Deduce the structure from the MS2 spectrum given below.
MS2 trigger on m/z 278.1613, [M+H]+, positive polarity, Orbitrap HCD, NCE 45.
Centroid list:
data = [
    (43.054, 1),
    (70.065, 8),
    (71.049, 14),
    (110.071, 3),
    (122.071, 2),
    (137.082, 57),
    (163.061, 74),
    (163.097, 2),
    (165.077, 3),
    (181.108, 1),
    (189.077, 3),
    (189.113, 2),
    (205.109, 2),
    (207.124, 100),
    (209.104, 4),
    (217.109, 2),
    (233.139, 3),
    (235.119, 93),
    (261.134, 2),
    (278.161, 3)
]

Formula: C13H19N5O2
Smiles: O=C(Nc1cnc(N2CCNCC2)nc1)C1CCCO1
